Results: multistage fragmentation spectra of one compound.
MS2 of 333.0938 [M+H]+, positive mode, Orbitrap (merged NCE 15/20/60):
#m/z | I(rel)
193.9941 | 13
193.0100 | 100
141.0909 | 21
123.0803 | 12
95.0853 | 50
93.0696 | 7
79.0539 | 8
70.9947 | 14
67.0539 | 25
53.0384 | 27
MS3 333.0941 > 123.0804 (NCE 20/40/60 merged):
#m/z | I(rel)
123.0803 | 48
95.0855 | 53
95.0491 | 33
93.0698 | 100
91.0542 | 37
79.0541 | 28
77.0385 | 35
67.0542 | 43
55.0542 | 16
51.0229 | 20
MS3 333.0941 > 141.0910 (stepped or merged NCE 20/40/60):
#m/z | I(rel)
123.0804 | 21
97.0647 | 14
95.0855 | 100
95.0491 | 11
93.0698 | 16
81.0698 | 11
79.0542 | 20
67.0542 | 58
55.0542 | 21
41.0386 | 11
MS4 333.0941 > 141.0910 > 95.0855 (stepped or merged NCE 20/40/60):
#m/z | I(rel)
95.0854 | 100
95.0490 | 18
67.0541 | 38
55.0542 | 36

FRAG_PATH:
C13H21N2O4S2+ -(C5H10N2O3S2)-> C8H11O+
C13H21N2O4S2+ -(C5H8N2O2S2)-> C8H13O2+ -(CH2O2)-> C7H11+
Write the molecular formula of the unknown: C13H20N2O4S2
Translate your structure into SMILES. Cc1nc(S(=O)(=O)NC(=O)CCC2CCOCC2)sc1C
